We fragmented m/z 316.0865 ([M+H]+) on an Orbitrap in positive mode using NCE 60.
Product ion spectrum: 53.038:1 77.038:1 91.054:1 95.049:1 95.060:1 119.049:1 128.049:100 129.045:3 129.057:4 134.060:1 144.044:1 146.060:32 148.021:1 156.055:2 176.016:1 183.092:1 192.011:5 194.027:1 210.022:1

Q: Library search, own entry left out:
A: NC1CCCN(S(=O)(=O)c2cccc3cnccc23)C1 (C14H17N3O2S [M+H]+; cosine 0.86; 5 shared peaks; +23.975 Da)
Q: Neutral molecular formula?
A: C14H13N5O2S
Q: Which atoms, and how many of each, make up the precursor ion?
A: C14H14N5O2S+
Q: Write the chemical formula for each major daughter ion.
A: 192.011 C9H6NO2S+; 129.057 C9H7N+; 128.049 C9H6N+
Q: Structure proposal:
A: c1cc(S(=O)(=O)N2CC(n3nccn3)C2)c2ncccc2c1
